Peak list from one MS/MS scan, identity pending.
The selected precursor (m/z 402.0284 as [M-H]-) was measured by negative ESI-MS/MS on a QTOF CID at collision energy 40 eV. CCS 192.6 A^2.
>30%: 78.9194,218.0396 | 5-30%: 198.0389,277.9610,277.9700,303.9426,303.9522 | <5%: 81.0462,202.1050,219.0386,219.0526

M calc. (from [M-H]-): 402.0284 + 1.0073 = 403.0357 Da
Allowing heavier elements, C18H18BrN3OS fits at +0.7 ppm (RDBE 11).
Sub-formulas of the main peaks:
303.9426 C13H7BrNOS-, loss of C5H10N2
218.0396 C10H8N3OS-, loss of C8H9Br
198.0389 C12H8NS-, loss of C6H9BrN2O
78.9194 Br-, loss of C18H17N3OS; bromide
Substructure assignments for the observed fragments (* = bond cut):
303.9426 *C(=O)c1cccnc1SCc1ccc(Br)cc1
198.0389 *c1ccc(CSc2ncccc2*)cc1
Formula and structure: C18H18BrN3OS; CC(C)(C#N)CNC(=O)c1cccnc1SCc1ccc(Br)cc1
